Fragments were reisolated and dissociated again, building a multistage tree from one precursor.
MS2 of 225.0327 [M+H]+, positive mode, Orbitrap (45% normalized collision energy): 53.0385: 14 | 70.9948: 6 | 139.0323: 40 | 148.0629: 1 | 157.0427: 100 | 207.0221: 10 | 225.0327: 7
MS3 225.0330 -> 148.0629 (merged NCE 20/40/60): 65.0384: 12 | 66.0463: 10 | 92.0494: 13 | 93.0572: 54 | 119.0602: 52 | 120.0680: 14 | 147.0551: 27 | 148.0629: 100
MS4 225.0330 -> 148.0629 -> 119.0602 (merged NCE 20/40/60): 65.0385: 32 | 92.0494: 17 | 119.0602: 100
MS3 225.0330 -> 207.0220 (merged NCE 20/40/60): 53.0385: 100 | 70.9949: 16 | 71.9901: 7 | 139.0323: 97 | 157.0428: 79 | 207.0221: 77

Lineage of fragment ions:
C9H9N2O3S+ -(H2O)-> C9H7N2O2S+
Which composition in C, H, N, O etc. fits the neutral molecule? C9H8N2O3S. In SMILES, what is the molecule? Cc1sc2ncc(C(=O)O)c(=O)n2c1C.
